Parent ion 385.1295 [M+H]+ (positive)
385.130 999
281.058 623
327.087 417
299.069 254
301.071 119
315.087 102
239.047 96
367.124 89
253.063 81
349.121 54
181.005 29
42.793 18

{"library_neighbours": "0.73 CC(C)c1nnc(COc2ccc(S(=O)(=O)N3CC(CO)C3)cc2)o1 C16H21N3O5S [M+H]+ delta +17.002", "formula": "C21H20O7", "fragments": "327.087 C18H15O6+; 315.087 C17H15O6+; 301.071 C16H13O6+", "rdbe": "12", "smiles": "COc1c2c(c(O)c3c(=O)c4c(OC)cccc4oc13)C1CCCC(C)(O2)O1", "instrument": "Orbitrap ID-X", "collision_energy": "20% (normalized)"}
